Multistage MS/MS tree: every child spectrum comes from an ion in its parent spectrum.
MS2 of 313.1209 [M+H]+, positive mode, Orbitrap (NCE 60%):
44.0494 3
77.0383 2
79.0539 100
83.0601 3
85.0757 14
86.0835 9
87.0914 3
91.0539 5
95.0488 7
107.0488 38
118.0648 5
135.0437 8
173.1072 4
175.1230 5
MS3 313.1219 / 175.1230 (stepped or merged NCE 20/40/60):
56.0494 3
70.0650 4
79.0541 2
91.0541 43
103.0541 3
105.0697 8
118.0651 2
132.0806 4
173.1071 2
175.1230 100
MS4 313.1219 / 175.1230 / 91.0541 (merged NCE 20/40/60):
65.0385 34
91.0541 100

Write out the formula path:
C14H21N2O4S+, minus C3H6O4S gives C11H15N2+, minus C4H8N2 gives C7H7+
1. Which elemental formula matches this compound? C14H20N2O4S
2. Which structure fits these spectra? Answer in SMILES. CCS(=O)(=O)N1CCN(C(C(=O)O)c2ccccc2)CC1
